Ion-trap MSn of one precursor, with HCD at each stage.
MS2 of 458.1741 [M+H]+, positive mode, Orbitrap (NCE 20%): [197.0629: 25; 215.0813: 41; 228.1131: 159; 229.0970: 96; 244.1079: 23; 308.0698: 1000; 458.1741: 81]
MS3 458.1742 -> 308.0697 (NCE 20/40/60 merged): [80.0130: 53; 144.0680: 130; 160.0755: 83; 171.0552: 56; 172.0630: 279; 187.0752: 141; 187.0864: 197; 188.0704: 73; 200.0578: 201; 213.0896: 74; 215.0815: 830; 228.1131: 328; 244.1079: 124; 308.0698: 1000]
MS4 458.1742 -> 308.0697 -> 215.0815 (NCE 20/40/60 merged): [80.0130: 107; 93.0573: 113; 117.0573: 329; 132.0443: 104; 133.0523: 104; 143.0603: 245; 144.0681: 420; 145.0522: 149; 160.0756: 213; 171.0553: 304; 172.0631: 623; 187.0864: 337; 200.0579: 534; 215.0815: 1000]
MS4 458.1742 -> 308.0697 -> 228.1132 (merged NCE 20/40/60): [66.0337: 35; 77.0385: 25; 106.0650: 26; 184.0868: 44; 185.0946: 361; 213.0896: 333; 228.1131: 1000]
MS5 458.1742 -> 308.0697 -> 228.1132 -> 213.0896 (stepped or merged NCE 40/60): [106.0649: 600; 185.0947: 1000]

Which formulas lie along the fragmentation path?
C23H28N3O5S+ -(C10H14O)-> C13H14N3O4S+ -(CH3NO2S)-> C12H11N2O2+
C23H28N3O5S+ -(C10H14O)-> C13H14N3O4S+ -(O3S)-> C13H14N3O+ -(CH3)-> C12H11N3O+
{"formula": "C23H27N3O5S", "smiles": "c1(C)c(C)c(S(=O)(=O)NCCn2nc(-c3ccc(OC)cc3)ccc2=O)cc(C)c1OC"}
